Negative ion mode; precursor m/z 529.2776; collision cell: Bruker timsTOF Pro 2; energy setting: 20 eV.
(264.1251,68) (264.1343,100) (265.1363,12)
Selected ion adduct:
[2M-H]-
Elemental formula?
C13H19N3O3
